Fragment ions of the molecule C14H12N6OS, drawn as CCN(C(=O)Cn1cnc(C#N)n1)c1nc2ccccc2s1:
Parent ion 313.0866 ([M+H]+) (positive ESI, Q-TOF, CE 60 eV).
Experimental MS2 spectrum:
> 77.0386 <5> C6H5+
> 80.0248 <5> C3H2N3+
> 107.0364 <5> C4H3N4+
> 109.0118 <58>
> 124.0220 <9>
> 134.0069 <11> C7H4NS+
> 135.0141 <7> C7H5NS+
> 136.0224 <100> C7H6NS+
> 149.0285 <19>
> 150.0282 <29>
> 151.0324 <28> C7H7N2S+
> 161.0176 <20> C8H5N2S+
> 163.0332 <40> C8H7N2S+
> 175.0335 <12> C9H7N2S+
> 191.0643 <15> C10H11N2S+
CCS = 173.2
